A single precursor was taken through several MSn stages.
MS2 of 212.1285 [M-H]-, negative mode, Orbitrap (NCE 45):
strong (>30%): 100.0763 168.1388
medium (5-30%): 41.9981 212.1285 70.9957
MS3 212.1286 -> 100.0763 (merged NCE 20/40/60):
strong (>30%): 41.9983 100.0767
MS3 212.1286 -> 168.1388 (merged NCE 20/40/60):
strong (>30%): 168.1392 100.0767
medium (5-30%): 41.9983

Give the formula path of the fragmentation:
C11H18NO3- -(C6H8O2)-> C5H10NO-
C11H18NO3- -(CO2)-> C10H18NO-
1. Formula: C11H19NO3
2. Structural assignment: CC(C)(C)C(=O)N1CCC(C(=O)O)CC1
